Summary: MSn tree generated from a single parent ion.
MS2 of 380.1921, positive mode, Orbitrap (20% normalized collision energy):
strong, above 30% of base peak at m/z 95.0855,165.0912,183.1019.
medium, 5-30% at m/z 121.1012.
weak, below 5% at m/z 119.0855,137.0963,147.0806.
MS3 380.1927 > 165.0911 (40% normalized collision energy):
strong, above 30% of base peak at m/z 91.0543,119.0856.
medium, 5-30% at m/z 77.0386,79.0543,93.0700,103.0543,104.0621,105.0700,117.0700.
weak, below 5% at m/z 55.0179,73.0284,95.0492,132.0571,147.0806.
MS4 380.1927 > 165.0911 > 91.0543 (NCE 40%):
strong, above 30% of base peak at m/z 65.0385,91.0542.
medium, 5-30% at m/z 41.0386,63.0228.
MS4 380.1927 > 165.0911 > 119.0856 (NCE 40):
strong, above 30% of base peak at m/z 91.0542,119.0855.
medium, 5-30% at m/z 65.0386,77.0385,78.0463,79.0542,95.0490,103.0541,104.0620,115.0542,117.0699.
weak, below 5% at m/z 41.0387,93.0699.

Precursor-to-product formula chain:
C16H30NO9+ -(C6H17NO7)-> C10H13O2+ -(C3H6O2)-> C7H7+
C16H30NO9+ -(C6H17NO7)-> C10H13O2+ -(CH2O2)-> C9H11+
How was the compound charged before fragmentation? [M+NH4]+. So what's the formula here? C16H26O9. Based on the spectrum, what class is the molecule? Lipids and lipid-like molecules > Prenol lipids > Terpene glycosides. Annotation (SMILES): CC1=C(COC2OC(CO)C(O)C(O)C2O)C(C(CO)C(=O)O)CC1.
